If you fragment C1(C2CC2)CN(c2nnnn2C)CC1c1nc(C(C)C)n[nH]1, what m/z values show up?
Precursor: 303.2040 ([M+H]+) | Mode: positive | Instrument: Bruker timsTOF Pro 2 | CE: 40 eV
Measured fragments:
strong (>30%): 106.0661 108.0816 112.0876 125.0955 138.1033 150.1033 162.1016 176.1190 177.1168 188.1188 189.1167 190.1323 192.1502 217.1452 219.1614
